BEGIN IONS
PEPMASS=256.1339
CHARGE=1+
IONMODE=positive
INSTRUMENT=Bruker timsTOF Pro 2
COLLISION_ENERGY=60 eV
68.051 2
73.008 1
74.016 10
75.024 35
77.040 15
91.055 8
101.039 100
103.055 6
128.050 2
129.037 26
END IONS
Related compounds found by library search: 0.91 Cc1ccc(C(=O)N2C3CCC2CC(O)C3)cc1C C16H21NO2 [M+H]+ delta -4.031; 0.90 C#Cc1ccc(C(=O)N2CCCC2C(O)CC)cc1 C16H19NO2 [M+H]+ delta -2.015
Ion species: [M+H]+
Give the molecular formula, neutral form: C16H17NO2
Detected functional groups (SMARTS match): amide; alcohol; benzene ring; piperidine; pyrrolidine; alkyne
Annotated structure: C#Cc1ccc(C(=O)N2C3CCC2CC(O)C3)cc1
